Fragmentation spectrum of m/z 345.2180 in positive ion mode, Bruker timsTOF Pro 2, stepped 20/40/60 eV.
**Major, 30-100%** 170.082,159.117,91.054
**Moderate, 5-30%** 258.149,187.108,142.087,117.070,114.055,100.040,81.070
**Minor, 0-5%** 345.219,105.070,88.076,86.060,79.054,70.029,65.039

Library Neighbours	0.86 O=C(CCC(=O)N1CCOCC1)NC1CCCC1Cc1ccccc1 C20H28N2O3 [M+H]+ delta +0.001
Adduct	[M+H]+
Formula	C20H28N2O3
Fragments	170.082 C8H12NO3+, 159.117 C12H15+, 91.054 C7H7+
Smiles	O=C(CCC(=O)N1CCOCC1)NC(c1ccccc1)C1CCCC1
